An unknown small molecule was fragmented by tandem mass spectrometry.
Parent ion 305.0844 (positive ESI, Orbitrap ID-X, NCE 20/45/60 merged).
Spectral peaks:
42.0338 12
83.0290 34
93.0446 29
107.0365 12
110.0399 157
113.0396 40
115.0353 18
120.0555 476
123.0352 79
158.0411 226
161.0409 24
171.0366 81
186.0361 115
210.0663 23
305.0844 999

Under [M+H]+, neutral M equals 305.0844 - 1.0073 = 304.0771 Da.
My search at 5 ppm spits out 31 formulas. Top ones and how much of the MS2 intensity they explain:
C14H10F2N4O2 -0.2 ppm, 100%
C9H16N6O2S2 -1.6 ppm, 90%
C9H11ClF2N8 +2.6 ppm, 97%
C11H11F3N4O3 -4.0 ppm, 100%
No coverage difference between C14H10F2N4O2 and C11H11F3N4O3 was observed; formula = C14H10F2N4O2 (-0.2 ppm, RDBE 11).
Can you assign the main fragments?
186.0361 C8H6F2NO2+, loss of C6H5N3
158.0411 C7H6F2NO+, loss of C7H5N3O
120.0555 C6H6N3+, loss of C8H5F2NO2
110.0399 C6H5FN+, loss of C8H6FN3O2
Candidate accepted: N(C(=O)c1ccc2nccn2n1)c1cccc(OC(F)F)c1, C14H10F2N4O2.
